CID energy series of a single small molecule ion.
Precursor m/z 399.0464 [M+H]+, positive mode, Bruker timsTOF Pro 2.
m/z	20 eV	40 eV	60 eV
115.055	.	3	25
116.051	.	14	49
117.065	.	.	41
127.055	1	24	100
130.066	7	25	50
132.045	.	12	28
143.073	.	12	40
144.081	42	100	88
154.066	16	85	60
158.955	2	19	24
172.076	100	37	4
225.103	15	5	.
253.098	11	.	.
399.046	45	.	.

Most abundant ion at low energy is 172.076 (C11H10NO+); at high energy it is 127.055 (C10H7+).
Major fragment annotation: 253.098 C15H13N2O2+, 225.103 C14H13N2O+, 172.076 C11H10NO+, 158.955 C4H4BrN2+, 154.066 C11H8N+, 144.081 C10H10N+, 143.073 C10H9N+, 132.045 C8H6NO+
Top-ranked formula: C18H15BrN4O2
Deduced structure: O=C(c1cc(Cn2cc(Br)cn2)on1)N1CC2(CC2)c2ccccc21
